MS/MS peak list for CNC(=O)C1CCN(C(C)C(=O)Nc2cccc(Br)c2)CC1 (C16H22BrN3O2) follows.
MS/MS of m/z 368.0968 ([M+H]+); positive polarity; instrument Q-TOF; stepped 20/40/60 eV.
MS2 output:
# > 30 %
138.0921, 169.1348
# 5–30 %
110.0969, 126.0919, 368.0967
# ≤ 5 %
81.0698, 82.0657, 109.0895, 120.0821, 337.0566
CCS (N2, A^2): 184.5
